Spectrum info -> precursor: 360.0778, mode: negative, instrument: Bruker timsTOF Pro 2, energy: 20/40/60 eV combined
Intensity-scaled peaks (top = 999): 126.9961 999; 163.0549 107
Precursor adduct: [M-H]-
What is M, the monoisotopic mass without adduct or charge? 361.0863
Assigned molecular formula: C14H20ClN3O4S
Write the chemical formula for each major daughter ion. 163.0549 C5H11N2O2S-, 126.9961 C6H4ClO-
Groups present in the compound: sulfonamide, urea, benzene ring, piperazine, aryl chloride
Which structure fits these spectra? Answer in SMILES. CS(=O)(=O)N1CCN(C(=O)NCCOc2cccc(Cl)c2)CC1
